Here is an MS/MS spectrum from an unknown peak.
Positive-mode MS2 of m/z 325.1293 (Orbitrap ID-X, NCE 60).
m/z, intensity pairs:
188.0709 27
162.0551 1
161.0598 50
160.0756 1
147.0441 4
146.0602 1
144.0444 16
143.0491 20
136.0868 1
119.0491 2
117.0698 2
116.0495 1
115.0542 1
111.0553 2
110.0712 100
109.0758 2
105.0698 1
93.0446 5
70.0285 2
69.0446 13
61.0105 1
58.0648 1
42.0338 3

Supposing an [M+H]+ ion, M works out to 325.1293 - 1.0073 = 324.1220 Da.
Accurate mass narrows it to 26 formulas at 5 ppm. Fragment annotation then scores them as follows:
C17H16N4O3 -0.7 ppm, 100%
C12H17ClN8O +2.0 ppm, 100%
C11H17N8O2P +2.5 ppm, 100%
C10H16N10OS -2.8 ppm, 100%
Fragment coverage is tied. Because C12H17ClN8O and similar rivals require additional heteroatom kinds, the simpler C17H16N4O3 is chosen (-0.7 ppm; RDBE 12).
MS2 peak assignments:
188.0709 C11H10NO2+, loss of C6H7N3O
147.0441 C9H7O2+, loss of C8H10N4O
144.0444 C9H6NO+, loss of C8H11N3O2
143.0491 C10H7O+, loss of C7H10N4O2
110.0712 C5H8N3+, loss of C12H9NO3
93.0446 C5H5N2+, loss of C12H12N2O3
69.0446 C3H5N2+, loss of C14H12N2O3
42.0338 C2H4N+, loss of C15H13N3O3
Substructure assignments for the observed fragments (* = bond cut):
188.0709 *C(C)N1C(=O)c2ccc(C)cc2C1=O
147.0441 *C(=O)c1ccc(C)cc1C(*)=O
110.0712 *Nc1ccnc(C)n1
93.0446 *c1ccnc(C)n1
The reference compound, Cc1ccc2c(c1)C(=O)N(C(C)C(=O)Nc1ccnc(C)n1)C2=O, has the formula C17H16N4O3.
